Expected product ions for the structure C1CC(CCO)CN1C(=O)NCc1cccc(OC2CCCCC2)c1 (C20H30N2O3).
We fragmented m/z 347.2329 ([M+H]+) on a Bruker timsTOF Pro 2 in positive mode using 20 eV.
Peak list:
99.081 3 C6H11O+
116.108 67 C6H14NO+
142.087 7 C7H12NO2+
189.128 11 C13H17O+
265.155 39 C14H21N2O3+
347.234 100 C20H31N2O3+
